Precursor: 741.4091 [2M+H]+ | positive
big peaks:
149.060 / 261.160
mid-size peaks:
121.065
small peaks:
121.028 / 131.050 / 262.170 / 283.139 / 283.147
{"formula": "C20H26N4O3", "smiles": "CCOc1ccccc1C(=O)N1CCN(C(C)c2nc(C3CC3)no2)CC1", "instrument": "Bruker timsTOF Pro 2", "collision_energy": "60 eV", "ccs": "277.3"}
